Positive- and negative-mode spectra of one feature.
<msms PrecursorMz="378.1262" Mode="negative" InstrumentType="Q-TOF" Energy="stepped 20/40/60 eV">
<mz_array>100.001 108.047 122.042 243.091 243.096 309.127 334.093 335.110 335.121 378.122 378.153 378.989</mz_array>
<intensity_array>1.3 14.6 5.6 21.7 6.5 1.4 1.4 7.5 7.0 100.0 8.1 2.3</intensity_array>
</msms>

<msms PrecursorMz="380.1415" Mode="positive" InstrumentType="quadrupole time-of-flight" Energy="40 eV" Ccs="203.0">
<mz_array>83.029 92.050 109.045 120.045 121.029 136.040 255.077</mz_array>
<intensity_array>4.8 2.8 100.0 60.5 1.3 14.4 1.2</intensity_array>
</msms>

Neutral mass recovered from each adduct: 379.1335 from 378.1262 as [M-H]-; 379.1342 from 380.1415 as [M+H]+.
- Which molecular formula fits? C21H18FN3O3
- What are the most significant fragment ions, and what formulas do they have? from the [M-H]- precursor, 243.096 C14H12FN2O-, 122.042 C7H5FN-
- Propose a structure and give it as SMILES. Cc1cc(=O)[nH]cc1C(=O)Nc1ccc(C(=O)NCc2ccc(F)cc2)cc1
- Proposed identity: N-(4-{[(4-fluorophenyl)methyl]carbamoyl}phenyl)-4-methyl-6-oxo-1,6-dihydropyridine-3-carboxamide
